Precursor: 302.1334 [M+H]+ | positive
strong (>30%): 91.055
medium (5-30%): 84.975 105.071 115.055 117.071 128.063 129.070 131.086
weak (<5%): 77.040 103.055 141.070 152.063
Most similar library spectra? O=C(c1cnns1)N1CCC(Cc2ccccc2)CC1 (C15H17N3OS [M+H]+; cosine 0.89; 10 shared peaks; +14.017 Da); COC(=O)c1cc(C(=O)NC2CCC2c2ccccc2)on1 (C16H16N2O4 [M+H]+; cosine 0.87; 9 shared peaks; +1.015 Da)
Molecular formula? C16H19N3OS
Which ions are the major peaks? 117.071 C9H9+; 115.055 C9H7+; 91.055 C7H7+
Top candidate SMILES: CCC(c1ccccc1)C1CCCN1C(=O)c1csnn1
Instrument: Bruker timsTOF Pro 2
CE: 60 eV
CCS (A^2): 164.0
